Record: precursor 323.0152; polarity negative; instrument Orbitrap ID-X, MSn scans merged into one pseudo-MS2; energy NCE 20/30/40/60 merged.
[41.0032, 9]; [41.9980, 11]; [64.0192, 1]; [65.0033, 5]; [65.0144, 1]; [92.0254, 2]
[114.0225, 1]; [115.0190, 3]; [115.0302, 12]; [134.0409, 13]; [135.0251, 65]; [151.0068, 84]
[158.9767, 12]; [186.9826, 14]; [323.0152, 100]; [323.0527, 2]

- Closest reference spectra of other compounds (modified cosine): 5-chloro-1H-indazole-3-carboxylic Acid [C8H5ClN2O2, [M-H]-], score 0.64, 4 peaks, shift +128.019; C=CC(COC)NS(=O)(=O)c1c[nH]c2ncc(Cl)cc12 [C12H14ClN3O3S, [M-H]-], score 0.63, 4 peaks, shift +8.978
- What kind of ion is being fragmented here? [M-H]-
- From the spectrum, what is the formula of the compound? C15H11Cl2FN2O
- What's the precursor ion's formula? C15H10Cl2FN2O-
- MS2 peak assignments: 151.0068 C7H4ClN2-, 135.0251 C8H4FO-, 134.0409 C8H5FN-, 115.0302 C7H3N2-, 41.9980 CNO-
- Please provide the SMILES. O=C(Cc1ccc(F)cc1)NN=Cc1ccc(Cl)cc1Cl
